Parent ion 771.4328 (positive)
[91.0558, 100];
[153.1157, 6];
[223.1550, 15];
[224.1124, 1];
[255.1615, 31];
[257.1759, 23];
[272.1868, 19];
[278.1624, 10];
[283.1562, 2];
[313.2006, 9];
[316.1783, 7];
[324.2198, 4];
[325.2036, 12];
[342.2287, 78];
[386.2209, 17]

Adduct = [2M+H]+
Formula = C20H27N5O3
Smiles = CCCC(=O)N1CCC(c2n[nH]c(CNC(=O)OCc3ccccc3)n2)CC1
Name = benzyl N-{[3-(1-butanoylpiperidin-4-yl)-1H-1,2,4-triazol-5-yl]methyl}carbamate
Instrument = Bruker timsTOF Pro 2
Collision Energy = 60 eV
Ccs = 264.8
